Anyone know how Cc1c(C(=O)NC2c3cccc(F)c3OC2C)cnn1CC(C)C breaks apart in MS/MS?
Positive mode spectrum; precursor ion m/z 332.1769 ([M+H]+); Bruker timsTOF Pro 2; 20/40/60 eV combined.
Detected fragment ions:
strong (above 30% of base peak): 332.1778 [C18H23FN3O2+] | medium (5-30%): 83.0608 [C4H7N2+] / 103.0548 [C8H7+] / 109.0400 [C5H5N2O+] / 123.0608 [C8H8F+] / 126.0668 / 151.0558 [C9H8FO+] / 182.1292 [C9H16N3O+] / 276.1149 [C14H15FN3O2+] | weak (below 5%): 68.0133 / 77.0389 [C6H5+] / 85.0400
CCS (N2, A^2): 186.8
